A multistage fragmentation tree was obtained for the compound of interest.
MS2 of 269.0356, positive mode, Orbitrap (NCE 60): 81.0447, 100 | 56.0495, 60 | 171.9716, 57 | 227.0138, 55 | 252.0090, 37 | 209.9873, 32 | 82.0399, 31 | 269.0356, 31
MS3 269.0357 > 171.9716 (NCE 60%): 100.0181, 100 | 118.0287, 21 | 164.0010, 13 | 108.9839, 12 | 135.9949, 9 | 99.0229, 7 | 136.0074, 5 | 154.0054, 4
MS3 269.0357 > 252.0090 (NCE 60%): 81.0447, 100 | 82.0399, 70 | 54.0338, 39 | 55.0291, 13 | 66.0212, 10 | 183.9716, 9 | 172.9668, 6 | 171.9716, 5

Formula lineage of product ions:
C11H11Cl2N4+ -(H3N)-> C11H8Cl2N3+
Question: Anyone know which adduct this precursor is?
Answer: [M+H]+
Question: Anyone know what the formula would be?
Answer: C11H10Cl2N4
Question: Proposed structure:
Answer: CNc1cc(-c2cccc(Cl)c2Cl)nc(N)n1
